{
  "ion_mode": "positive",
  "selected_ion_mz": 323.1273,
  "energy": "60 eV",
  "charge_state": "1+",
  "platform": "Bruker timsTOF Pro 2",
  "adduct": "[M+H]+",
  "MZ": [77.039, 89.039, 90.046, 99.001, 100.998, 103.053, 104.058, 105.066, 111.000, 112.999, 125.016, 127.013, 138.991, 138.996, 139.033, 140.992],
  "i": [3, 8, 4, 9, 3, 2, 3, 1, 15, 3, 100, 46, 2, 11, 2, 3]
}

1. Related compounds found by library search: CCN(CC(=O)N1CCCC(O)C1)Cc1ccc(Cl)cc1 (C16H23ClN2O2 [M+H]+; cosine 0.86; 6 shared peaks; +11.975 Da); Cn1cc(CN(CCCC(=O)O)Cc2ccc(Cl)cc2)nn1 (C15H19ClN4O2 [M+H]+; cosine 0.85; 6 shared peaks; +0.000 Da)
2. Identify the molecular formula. C15H19ClN4O2
3. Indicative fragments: 125.016 = chlorobenzyl; 77.039 = phenyl
4. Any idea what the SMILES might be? Cc1nc(CNC(=O)NCC(C)(C)c2ccccc2Cl)no1
